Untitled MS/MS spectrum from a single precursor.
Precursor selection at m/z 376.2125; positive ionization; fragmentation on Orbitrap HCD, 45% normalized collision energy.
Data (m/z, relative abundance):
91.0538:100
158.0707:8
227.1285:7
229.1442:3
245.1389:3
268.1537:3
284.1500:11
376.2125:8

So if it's [M+H]+, the molecule itself is 376.2125 - 1.0073 = 375.2052 Da.
Within 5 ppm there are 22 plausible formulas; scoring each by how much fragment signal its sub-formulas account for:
C18H30FNO6 -1.3 ppm, 89%
C22H25N5O -1.8 ppm, 100%
C19H34FNOS2 -3.6 ppm, 89%
C19H26FN5O2 -4.9 ppm, 100%
Coverage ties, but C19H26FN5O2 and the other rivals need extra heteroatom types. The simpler C22H25N5O is right (-1.8 ppm; RDBE 13).
Breaking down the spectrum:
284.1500 C15H18N5O+, loss of toluene (C7H8)
268.1537 C15H18N5+, loss of C7H8O
229.1442 C13H17N4+, loss of C9H9NO
227.1285 C13H15N4+, loss of C9H11NO
158.0707 C9H8N3+, loss of C13H18N2O
91.0538 C7H7+, loss of C15H19N5O; benzyl/tropylium
Substructure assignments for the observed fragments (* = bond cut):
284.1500 *N(C)C(=O)c1nc(N2CCCC2)c2c(C)cc(C)nc2n1
229.1442 *c1nc(N2CCCC2)c2c(C)cc(C)nc2n1
227.1285 *c1nc(N2CCCC2)c2c(C)cc(C)nc2n1
158.0707 *c1nc(*)c2c(C)cc(C)nc2n1
It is N-BENZYL-N,5,7-TRIMETHYL-4-(PYRROLIDIN-1-YL)PYRIDO[2,3-D]PYRIMIDINE-2-CARBOXAMIDE, C22H25N5O; SMILES string Cc1cc(C)c2c(N3CCCC3)nc(C(=O)N(C)Cc3ccccc3)nc2n1.
